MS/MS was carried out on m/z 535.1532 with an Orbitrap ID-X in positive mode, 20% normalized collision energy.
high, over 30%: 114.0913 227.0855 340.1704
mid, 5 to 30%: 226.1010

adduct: [M+H]+
formula: C20H30N4O9S2
precursor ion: C20H31N4O9S2+
fragments: 226.1010 C10H16N3OS+, 114.0913 C6H12NO+
name: Sulfo-nhs-LC-biotin
smiles: O=C(CCCCCNC(=O)CCCCC1SCC2NC(=O)NC21)ON1C(=O)CC(S(=O)(=O)O)C1=O
